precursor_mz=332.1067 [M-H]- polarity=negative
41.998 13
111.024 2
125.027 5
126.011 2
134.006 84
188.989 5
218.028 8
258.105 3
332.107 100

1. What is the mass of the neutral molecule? 333.1147
2. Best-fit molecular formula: C16H19N3O3S
3. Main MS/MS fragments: 41.998 CNO-
4. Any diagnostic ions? 41.998 = cyanate
5. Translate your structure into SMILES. COC(=O)N1CCC(CNC(=O)c2ccc3ncsc3c2)CC1
6. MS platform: Orbitrap ID-X
7. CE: NCE 20/45/60 merged
